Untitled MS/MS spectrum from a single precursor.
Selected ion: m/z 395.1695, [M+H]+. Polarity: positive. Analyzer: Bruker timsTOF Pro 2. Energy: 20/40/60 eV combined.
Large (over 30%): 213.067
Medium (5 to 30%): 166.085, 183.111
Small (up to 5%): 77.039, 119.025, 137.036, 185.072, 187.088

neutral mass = 394.1617
precursor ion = C19H22F3N4O2+
fragments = 213.067 C12H9N2O2+; 183.111 C7H14F3N2+; 166.085 C7H11F3N+; 137.036 C6H5N2O2+
formula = C19H21F3N4O2
rdbe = 10
groups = tertiary amine; urea; benzene ring; pyridine; pyrrolidine; trifluoromethyl
smiles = O=C(NCC1CCN(CC(F)(F)F)C1)Nc1ccnc(Oc2ccccc2)c1
